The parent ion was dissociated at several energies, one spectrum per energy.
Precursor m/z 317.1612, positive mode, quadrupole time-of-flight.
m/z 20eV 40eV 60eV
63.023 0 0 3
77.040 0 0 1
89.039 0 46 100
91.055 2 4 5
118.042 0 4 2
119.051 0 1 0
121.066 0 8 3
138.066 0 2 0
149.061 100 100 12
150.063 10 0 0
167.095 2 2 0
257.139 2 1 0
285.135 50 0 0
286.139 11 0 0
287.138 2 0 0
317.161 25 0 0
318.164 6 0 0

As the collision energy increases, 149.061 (C9H9O2+) gives way to 89.039 (C7H5+) as the dominant ion.
ADDUCT: [M+H]+
FORMULA: C16H20N4O3
SMILES: COCc1ccc(C(=O)N2CCCC(c3nc(=O)[nH][nH]3)C2)cc1
